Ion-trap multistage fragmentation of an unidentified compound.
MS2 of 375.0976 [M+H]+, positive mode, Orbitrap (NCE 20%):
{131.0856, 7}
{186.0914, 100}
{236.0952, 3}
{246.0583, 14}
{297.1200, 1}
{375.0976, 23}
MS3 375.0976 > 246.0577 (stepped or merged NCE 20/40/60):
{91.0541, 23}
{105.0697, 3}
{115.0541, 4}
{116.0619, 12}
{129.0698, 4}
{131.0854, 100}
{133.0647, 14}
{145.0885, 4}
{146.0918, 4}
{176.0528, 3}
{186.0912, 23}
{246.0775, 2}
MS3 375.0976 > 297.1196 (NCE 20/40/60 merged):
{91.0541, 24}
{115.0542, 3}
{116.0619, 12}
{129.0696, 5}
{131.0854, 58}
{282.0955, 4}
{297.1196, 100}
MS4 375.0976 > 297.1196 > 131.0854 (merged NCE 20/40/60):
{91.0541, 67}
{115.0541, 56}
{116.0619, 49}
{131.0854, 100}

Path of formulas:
C19H17F2N2O2S+ -(C6H5F2N)-> C13H12NO2S+
FORMULA: C19H16F2N2O2S
NAME: N-(2,5-difluorophenyl)-2-{[5-(3,4-dimethylphenyl)-1,3-oxazol-2-yl]sulfanyl}acetamide
SMILES: Cc1ccc(-c2cnc(SCC(=O)Nc3cc(F)ccc3F)o2)cc1C
